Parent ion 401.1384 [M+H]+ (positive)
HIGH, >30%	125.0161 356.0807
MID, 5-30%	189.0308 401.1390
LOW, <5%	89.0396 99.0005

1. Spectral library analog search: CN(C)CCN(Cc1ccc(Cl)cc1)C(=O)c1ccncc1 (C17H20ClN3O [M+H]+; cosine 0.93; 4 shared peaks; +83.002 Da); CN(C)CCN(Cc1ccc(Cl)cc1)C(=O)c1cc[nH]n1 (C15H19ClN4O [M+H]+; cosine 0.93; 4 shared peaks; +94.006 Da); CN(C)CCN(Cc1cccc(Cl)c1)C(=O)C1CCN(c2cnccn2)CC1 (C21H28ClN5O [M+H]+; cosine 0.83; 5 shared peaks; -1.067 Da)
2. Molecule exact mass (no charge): 400.1302
3. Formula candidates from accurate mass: C20H21ClN4O3 (+2.3 ppm), C11H25F4N4O3PS (-2.5 ppm), C22H21FO6 (-2.7 ppm), C14H22F2N2O9 (+4.5 ppm), C11H22FN6O7P (+9.9 ppm); 162 CHNOPSFCl formulas within 10 ppm
4. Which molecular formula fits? C20H21ClN4O3
5. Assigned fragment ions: 356.0807 C18H15ClN3O3+, 125.0161 C7H6Cl+, 89.0396 C7H5+
6. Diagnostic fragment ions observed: 125.0161 = chlorobenzyl
7. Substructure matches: amide; tertiary amine; benzene ring; aryl chloride
8. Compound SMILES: CN(C)CCN(Cc1ccc(Cl)cc1)C(=O)c1ccc2[nH]c(=O)c(=O)[nH]c2c1
9. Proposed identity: N-[(4-chlorophenyl)methyl]-N-[2-(dimethylamino)ethyl]-2,3-dioxo-1,2,3,4-tetrahydroquinoxaline-6-carboxamide
10. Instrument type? Bruker timsTOF Pro 2
11. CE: stepped 20/40/60 eV
12. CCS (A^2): 203.3
